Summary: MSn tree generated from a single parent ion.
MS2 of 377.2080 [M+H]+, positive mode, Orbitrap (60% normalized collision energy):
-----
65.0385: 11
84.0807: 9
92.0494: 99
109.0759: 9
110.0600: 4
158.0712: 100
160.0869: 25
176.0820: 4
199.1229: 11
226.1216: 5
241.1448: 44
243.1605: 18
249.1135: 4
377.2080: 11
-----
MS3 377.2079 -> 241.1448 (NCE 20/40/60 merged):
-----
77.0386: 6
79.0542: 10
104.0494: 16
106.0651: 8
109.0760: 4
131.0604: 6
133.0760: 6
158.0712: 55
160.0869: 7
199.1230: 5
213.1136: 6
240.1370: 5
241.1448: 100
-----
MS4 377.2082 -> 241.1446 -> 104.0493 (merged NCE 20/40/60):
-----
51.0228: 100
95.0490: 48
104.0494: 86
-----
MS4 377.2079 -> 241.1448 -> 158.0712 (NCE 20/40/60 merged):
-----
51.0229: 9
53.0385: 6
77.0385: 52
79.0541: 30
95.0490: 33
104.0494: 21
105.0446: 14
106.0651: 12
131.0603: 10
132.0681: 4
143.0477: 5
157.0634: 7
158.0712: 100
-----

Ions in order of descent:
C21H25N6O+ -(C7H8N2O)-> C14H17N4+ -(C5H9N)-> C9H8N3+
Formula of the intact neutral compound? C21H24N6O. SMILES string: Cc1cc(C)c2c(N3CCCCC3)nc(C(=O)NCc3cccnc3)nc2n1. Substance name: 5,7-DIMETHYL-4-(PIPERIDIN-1-YL)-N-[(PYRIDIN-3-YL)METHYL]PYRIDO[2,3-D]PYRIMIDINE-2-CARBOXAMIDE.
